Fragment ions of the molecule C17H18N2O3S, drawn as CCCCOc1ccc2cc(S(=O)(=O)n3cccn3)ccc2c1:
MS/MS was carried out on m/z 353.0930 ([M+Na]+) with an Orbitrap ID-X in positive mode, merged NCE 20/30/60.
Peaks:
S (over 30%): 184.0754. M (5 to 30%): 110.9894,129.0693 [C10H9+],156.0802,183.0674,353.0945. W (up to 5%): 96.0439,128.0616 [C10H8+],155.0724,166.0646,167.0724.
